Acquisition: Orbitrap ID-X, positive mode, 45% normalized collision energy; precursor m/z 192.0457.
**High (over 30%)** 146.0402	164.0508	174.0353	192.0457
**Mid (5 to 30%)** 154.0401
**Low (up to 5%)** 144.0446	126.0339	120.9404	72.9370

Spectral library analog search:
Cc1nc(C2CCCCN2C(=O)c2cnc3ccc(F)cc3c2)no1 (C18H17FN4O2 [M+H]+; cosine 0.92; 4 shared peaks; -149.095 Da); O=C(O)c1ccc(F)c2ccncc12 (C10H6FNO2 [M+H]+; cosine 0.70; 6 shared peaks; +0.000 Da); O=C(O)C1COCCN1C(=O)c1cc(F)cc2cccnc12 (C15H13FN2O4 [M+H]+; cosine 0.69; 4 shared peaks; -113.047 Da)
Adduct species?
[M+H]+
Which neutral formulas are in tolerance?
C10H6FNO2 (+0.9 ppm), C5H9F4NS (-4.0 ppm)
What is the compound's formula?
C10H6FNO2
Name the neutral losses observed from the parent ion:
H2O (water) to 174.0353; CO (carbon monoxide) to 164.0508; CH2O2 (formic acid (or H2O + CO)) to 146.0402
Connectivity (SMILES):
O=C(O)c1cc(F)cc2cccnc12
